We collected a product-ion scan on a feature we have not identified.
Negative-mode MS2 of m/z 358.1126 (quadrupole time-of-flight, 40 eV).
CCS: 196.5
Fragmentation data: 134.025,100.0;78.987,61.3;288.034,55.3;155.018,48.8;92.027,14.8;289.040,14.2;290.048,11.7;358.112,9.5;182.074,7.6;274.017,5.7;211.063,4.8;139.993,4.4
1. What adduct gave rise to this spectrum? [M-H]-
2. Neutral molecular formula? C19H21NO4S
3. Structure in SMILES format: S(C)(=O)(=O)c1cccc(C(=O)Nc2cccc(OC3CCCC3)c2)c1
